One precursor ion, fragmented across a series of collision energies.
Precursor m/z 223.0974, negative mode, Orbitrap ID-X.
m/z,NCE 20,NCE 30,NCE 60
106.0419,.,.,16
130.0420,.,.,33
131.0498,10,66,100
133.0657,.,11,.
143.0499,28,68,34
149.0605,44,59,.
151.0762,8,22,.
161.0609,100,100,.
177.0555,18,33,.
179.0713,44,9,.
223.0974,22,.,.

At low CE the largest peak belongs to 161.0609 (C10H9O2-); by high CE, 131.0498 (C9H7O-) is largest.
Question: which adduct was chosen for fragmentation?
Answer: [M-H]-
Question: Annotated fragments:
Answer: 179.0713 C10H11O3-; 177.0555 C10H9O3-; 161.0609 C10H9O2-; 151.0762 C9H11O2-; 149.0605 C9H9O2-; 143.0499 C10H7O-; 133.0657 C9H9O-; 131.0498 C9H7O-
Question: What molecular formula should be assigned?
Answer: C12H16O4
Question: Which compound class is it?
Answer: Cinnamyl alcohols
Question: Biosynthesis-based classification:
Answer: Polyketides; Aromatic polyketides
Question: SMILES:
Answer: CC(O)C(O)C=Cc1cccc(O)c1CO
Question: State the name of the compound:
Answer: Sordariol
